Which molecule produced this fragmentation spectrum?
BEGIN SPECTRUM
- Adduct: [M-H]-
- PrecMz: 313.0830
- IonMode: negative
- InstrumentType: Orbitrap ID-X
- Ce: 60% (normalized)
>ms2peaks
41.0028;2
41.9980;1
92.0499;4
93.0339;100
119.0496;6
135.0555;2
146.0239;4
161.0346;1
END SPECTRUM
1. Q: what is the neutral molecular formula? C16H14N2O5
2. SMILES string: O=C(COc1ccccc1)NNC(=O)c1ccccc1C(=O)O
